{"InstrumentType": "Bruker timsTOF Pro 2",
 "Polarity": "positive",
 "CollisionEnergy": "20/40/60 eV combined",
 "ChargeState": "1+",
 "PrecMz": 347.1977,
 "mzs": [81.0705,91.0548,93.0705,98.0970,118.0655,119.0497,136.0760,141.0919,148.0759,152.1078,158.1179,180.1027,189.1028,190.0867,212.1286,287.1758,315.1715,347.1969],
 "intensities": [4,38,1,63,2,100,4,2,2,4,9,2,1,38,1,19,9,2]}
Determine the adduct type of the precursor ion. [M+H]+
Formula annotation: C19H26N2O4
What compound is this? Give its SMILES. N(CCC(=O)NC1(C(=O)OC)CCCCC1)C(=O)c1ccccc1C
